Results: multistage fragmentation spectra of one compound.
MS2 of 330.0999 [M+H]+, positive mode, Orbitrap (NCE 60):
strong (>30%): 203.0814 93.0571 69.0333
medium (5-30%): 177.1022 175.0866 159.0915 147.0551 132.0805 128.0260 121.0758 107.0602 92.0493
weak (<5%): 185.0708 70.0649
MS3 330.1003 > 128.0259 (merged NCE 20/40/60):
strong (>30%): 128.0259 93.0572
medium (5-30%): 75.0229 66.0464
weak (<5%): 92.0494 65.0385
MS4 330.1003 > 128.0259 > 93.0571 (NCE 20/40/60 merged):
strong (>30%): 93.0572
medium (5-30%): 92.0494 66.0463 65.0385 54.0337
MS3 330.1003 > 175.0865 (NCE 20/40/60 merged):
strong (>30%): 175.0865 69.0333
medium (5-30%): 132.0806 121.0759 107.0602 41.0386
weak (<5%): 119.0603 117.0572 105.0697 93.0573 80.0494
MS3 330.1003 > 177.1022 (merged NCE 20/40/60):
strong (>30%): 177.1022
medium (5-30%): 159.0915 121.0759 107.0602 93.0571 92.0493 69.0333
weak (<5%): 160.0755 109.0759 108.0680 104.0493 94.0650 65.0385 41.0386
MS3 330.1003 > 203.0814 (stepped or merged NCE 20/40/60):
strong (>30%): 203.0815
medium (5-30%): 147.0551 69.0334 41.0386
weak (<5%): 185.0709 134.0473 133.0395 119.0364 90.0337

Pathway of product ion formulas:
C17H17ClN3O2+ -(C11H10N2O2)-> C6H7ClN+ -(Cl)-> C6H7N+
C17H17ClN3O2+ -(C7H6ClNO)-> C10H11N2O+
C17H17ClN3O2+ -(C7H4ClNO)-> C10H13N2O+
C17H17ClN3O2+ -(C6H6ClN)-> C11H11N2O2+
MolecularFormula:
C17H16ClN3O2
Identity:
1-(4-chlorophenyl)-3-[4-(2-oxopyrrolidin-1-yl)phenyl]urea
Give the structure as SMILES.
O=C(Nc1ccc(Cl)cc1)Nc1ccc(N2CCCC2=O)cc1
